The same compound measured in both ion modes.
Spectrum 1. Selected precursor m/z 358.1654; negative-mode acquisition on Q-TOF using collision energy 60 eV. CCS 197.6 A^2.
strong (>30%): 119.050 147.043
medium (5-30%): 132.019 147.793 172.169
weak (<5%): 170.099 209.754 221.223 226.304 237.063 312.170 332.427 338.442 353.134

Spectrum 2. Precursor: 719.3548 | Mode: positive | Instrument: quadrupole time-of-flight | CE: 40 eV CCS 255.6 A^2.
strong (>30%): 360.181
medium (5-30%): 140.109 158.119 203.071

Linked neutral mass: 359.1727 from 358.1654 as [M-H]-, 359.1738 from 719.3548 as [2M+H]+
{"formula": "C20H25NO5", "fragments": "from the [2M+H]+ precursor, 360.181 C20H26NO5+, 203.071 C12H11O3+, 158.119 C8H16NO2+, 140.109 C8H14NO+", "smiles": "O=C(O)CCC1CCCCN1C(=O)C1CC1c1ccc2c(c1)OCCO2"}
